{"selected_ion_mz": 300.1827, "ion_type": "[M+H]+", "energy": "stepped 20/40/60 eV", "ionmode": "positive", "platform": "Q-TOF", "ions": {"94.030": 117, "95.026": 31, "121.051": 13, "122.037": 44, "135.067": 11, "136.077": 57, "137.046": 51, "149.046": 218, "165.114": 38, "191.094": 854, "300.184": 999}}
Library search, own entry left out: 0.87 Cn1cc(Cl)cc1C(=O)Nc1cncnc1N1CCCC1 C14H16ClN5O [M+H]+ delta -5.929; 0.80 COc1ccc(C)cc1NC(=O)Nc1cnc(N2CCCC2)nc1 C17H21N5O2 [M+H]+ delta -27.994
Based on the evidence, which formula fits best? C16H21N5O
Precursor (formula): C16H22N5O+
Functional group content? amide, pyrrolidine, pyrimidine
Which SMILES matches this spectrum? CC(C)n1cccc1C(=O)Nc1cncnc1N1CCCC1
